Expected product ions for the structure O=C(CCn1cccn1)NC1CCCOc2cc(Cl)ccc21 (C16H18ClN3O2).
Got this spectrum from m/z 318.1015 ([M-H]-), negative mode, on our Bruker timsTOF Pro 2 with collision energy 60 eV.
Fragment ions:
| m/z | rel. int. |
|---|---|
| 67.0303 | 100 |
| 126.9960 | 17 |
| 154.0055 | 9 |
Collision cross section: 174.9
